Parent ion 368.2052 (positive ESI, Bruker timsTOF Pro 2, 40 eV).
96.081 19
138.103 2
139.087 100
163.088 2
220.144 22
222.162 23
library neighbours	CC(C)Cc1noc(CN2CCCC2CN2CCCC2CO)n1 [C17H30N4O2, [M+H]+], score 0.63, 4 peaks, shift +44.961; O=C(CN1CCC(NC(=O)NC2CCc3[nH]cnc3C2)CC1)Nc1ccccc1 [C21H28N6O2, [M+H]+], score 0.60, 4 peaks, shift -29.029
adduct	[M+Na]+
formula	C18H27N5O2
fragments	222.162 C12H20N3O+, 220.144 C12H18N3O+, 139.087 C7H11N2O+, 96.081 C6H10N+
name	1-[(5-tert-butyl-1,2,4-oxadiazol-3-yl)methyl]-2-(5-cyclobutyl-1,3,4-oxadiazol-2-yl)piperidine
smiles	CC(C)(C)c1nc(CN2CCCCC2c2nnc(C3CCC3)o2)no1
